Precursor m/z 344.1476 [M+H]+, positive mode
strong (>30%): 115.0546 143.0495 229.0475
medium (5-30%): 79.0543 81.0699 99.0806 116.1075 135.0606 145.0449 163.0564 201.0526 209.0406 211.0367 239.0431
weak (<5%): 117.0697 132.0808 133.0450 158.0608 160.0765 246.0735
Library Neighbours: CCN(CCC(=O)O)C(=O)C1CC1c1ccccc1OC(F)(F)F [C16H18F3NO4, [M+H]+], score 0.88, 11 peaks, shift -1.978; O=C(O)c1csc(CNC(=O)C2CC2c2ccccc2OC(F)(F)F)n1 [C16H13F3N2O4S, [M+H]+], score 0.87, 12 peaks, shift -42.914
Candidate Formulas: C13H22N5O4P (-1.8 ppm), C17H20F3NO3 (+2.3 ppm), C10H23F2N7S2 (-6.2 ppm); 54 CHNOPSFCl formulas within 10 ppm
Formula: C17H20F3NO3
Fragments: 229.0475 C11H8F3O2+; 143.0495 C10H7O+; 115.0546 C9H7+
Groups: amide; benzene ring; trifluoromethyl
Smiles: O=C(NCC1CCCCO1)C1CC1c1ccccc1OC(F)(F)F
Name: N-[(oxan-2-yl)methyl]-2-[2-(trifluoromethoxy)phenyl]cyclopropane-1-carboxamide
Instrument: Bruker timsTOF Pro 2
Collision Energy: 40 eV
Ccs: 171.8
